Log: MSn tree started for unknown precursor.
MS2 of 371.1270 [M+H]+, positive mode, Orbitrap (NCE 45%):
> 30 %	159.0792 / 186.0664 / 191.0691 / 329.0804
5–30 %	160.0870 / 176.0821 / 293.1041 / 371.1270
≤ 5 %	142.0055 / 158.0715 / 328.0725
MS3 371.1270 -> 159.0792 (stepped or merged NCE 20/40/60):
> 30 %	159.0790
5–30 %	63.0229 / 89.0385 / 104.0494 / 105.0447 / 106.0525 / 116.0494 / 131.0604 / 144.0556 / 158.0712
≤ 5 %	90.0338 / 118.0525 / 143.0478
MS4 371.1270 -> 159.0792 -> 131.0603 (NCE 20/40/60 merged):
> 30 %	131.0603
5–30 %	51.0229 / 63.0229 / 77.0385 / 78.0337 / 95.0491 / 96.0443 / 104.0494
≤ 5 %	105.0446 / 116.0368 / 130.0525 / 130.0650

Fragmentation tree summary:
C19H20ClN4O2+ -(C10H11ClNO2)-> C9H9N3+ -(CH2N)-> C8H7N2+
1. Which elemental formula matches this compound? C19H19ClN4O2
2. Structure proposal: c1c(NC(=O)c2cncc(-c3cnn(C)c3)c2)ccc(OCCC)c1Cl
3. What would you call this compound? N-(3-chloro-4-propoxyphenyl)-5-(1-methyl-1H-pyrazol-4-yl)pyridine-3-carboxamide
